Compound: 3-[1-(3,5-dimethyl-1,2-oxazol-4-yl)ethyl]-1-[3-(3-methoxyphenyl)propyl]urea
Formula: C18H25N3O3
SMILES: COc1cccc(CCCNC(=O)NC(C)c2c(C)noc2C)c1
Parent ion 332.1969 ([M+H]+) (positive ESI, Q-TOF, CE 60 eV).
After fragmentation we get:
MAJOR: 82.066, 91.055, 121.065
MODERATE: 77.039, 80.050, 124.076
